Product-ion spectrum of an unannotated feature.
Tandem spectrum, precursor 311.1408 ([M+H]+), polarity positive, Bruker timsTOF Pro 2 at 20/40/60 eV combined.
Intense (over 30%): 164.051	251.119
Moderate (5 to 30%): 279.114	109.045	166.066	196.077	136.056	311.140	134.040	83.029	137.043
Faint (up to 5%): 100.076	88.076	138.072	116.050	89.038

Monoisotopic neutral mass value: 310.1329
Which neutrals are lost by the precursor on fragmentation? CH4O (methanol) to 279.114
Motif-indicating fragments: 109.045 = fluorobenzyl; 100.076 = methylene-morpholinium
MolecularFormula: C15H19FN2O4
What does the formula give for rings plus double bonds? 7
Translate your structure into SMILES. COC(=O)c1cc(F)c(C)c(NCC(=O)N2CCOCC2)c1
